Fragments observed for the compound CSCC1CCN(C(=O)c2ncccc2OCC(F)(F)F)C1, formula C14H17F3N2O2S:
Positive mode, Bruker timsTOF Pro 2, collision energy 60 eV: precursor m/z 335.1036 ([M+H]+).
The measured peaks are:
76.0183 <156> <C5H2N+>,
78.0338 <191> <C5H4N+>,
84.0246 <785>,
96.0248 <673>,
101.0200 <123>,
128.0312 <276> <C6H4F2N+>,
156.0262 <999>,
176.0325 <800> <C7H5F3NO+>
